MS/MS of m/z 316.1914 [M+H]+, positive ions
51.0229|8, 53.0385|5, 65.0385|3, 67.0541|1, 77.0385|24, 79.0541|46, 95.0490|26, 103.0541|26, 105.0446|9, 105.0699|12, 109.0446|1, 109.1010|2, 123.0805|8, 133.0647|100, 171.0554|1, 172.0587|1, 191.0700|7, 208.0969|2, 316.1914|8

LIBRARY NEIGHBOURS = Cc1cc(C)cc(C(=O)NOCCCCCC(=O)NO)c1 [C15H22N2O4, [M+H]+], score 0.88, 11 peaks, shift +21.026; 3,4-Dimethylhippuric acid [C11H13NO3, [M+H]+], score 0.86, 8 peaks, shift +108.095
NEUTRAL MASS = 315.1834
FORMULA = C19H25NO3
SMILES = CCc1ccc(C(=O)OCC(=O)NCCC2=CCCCC2)cc1
INSTRUMENT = Orbitrap ID-X, MSn scans merged into one pseudo-MS2
COLLISION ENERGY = NCE 20/30/40/60 merged
